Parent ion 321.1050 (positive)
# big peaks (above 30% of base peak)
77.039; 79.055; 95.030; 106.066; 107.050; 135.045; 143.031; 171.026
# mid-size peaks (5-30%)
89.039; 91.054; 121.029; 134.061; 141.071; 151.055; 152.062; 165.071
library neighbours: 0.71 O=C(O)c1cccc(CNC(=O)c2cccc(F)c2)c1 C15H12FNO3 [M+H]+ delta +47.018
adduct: [M+H]+
neutral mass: 320.0972
candidate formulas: C18H18ClFO2 (-0.7 ppm), C7H16F3N6O3P (+1.1 ppm), C16H14F2N2O3 (+1.5 ppm), C9H22FN2O5PS (+1.9 ppm), C12H23Cl2FO4 (+6.2 ppm); 72 CHNOPSFCl formulas within 10 ppm
formula: C16H14F2N2O3
precursor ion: C16H15F2N2O3+
diagnostic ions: 91.054 = benzyl/tropylium; 77.039 = phenyl
rdbe: 10
smiles: NC(=O)c1cccc(CNC(=O)c2cccc(OC(F)F)c2)c1
instrument: Bruker timsTOF Pro 2
collision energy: 60 eV
ccs: 176.9
